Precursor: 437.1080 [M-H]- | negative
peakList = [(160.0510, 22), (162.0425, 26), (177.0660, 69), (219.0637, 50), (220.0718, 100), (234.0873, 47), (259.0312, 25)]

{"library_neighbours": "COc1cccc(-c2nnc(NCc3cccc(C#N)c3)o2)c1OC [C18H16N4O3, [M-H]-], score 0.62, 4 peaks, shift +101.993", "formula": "C19H17F3N4O5", "fragments": "234.0873 C11H12N3O3-, 220.0718 C10H10N3O3-, 160.0510 C8H6N3O-", "smiles": "COc1c(C)cnc2c1c(=O)n(CC(=O)Nc1ccc(OC(F)(F)F)cc1)c(=O)n2C", "instrument": "Orbitrap ID-X", "collision_energy": "NCE 45"}
